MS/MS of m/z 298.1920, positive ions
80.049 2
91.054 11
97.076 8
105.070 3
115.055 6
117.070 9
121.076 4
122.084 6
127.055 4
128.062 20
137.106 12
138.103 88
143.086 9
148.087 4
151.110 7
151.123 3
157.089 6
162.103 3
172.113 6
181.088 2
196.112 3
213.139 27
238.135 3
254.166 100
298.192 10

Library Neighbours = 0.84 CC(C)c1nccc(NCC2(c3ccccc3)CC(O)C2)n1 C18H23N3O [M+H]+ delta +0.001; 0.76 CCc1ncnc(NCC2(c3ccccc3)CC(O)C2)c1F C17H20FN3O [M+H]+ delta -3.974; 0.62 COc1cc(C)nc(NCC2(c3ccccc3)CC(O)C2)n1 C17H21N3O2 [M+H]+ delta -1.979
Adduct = [M+H]+
Neutral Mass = 297.1841
Formula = C18H23N3O
Smiles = C(Nc1nc(C)nc(C)c1C)C1(c2ccccc2)CC(O)C1
Name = (1s,3s)-3-phenyl-3-{[(2,5,6-trimethylpyrimidin-4-yl)amino]methyl}cyclobutan-1-ol
Instrument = Bruker timsTOF Pro 2
Collision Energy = 40 eV
Ccs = 175.2
